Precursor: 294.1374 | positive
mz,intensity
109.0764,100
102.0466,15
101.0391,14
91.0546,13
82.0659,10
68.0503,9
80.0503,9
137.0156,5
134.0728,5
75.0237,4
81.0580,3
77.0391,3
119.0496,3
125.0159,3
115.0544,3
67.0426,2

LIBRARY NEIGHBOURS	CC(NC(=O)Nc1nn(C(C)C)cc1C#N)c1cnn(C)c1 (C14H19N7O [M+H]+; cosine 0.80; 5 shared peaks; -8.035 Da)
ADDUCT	[M+H]+
NEUTRAL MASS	293.1295
FORMULA	C15H20ClN3O
FRAGMENTS	109.0764 C6H9N2+, 102.0466 C8H6+, 101.0391 C8H5+, 91.0546 C7H7+, 68.0503 C4H6N+
SMILES	COCC(NCc1nn(C)cc1C)c1ccc(Cl)cc1
INSTRUMENT	Bruker timsTOF Pro 2
COLLISION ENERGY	60 eV
CCS	170.8
